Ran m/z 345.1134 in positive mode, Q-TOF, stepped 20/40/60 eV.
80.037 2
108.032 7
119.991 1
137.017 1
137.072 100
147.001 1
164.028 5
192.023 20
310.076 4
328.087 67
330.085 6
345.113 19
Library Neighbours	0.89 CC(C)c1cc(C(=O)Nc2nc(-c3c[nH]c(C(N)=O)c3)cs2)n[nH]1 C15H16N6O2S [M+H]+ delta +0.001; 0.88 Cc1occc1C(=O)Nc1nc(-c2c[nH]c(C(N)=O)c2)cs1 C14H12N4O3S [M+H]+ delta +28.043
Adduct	[M+H]+
Neutral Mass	344.1055
Formula	C15H16N6O2S
Fragments	328.087 C15H14N5O2S+, 310.076 C15H12N5OS+, 192.023 C8H6N3OS+, 164.028 C7H6N3S+, 137.072 C7H9N2O+
Smiles	CCCc1cc(C(=O)Nc2nc(-c3c[nH]c(C(N)=O)c3)cs2)[nH]n1
